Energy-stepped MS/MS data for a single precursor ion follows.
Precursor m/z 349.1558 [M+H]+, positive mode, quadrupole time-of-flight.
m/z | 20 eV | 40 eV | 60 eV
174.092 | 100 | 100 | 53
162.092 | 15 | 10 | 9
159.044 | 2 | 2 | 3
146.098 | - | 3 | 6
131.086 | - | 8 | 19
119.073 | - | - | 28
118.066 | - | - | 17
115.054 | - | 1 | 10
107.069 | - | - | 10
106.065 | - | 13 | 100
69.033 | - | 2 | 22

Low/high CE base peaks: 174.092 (C11H12NO+) / 106.065 (C7H8N+).
FRAGMENTS	174.092 C11H12NO+; 162.092 C10H12NO+; 131.086 C10H11+; 119.073 C8H9N+; 118.066 C8H8N+; 115.054 C9H7+; 106.065 C7H8N+; 69.033 C4H5O+
FORMULA	C21H20N2O3
SMILES	O=C(NCc1ccc(N2CCCC2=O)cc1)C1=Cc2ccccc2OC1
